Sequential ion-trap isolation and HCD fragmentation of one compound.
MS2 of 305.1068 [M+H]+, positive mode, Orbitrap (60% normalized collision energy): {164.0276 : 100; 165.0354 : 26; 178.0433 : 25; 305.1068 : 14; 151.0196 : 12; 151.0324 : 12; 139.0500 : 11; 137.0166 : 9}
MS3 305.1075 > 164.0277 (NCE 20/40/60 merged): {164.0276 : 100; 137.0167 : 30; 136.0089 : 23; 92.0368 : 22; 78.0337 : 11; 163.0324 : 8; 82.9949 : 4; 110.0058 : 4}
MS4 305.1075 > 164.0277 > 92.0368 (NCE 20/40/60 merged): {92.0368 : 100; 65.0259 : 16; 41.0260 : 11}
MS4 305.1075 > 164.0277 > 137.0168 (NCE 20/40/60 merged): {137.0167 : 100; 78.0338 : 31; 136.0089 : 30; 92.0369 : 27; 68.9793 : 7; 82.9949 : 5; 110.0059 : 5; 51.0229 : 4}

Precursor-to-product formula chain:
C14H17N4O2S+ -(C7H11NO2)-> C7H6N3S+ -(C2H2NS)-> C5H4N2+
C14H17N4O2S+ -(C7H11NO2)-> C7H6N3S+ -(CHN)-> C6H5N2S+
- From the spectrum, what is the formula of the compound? C14H16N4O2S
- SMILES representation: O=C(NC1CC1)C1CN(c2nc3cnccc3s2)CCO1
